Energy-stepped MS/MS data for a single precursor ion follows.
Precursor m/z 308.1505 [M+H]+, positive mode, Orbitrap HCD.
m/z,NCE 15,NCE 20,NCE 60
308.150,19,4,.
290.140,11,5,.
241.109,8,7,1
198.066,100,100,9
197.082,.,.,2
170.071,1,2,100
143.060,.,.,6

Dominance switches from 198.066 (C11H8N3O+) to 170.071 (C10H8N3+) across the collision energy range.
Main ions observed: 290.140 C17H16N5+, 198.066 C11H8N3O+, 170.071 C10H8N3+. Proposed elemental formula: C17H17N5O. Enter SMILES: c1ccnc(Nc2cccc(C(=O)NCCn3cccc3)c2)n1.
